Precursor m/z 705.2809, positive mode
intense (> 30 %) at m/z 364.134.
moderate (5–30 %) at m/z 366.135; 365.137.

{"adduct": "[2M+Na]+", "formula": "C20H23NO2S", "fragments": "364.134 C20H23NNaO2S+", "instrument": "Bruker timsTOF Pro 2", "collision_energy": "60 eV", "ccs": "264.5"}
